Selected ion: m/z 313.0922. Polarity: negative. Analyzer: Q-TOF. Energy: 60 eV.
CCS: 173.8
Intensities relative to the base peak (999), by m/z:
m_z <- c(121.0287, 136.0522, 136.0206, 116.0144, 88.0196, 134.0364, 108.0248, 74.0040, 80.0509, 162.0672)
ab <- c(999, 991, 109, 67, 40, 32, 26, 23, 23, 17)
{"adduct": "[M-H]-", "formula": "C13H13F3N4O2", "smiles": "CCc1cc(NC(=O)c2cccc(OCC(F)(F)F)n2)[nH]n1"}
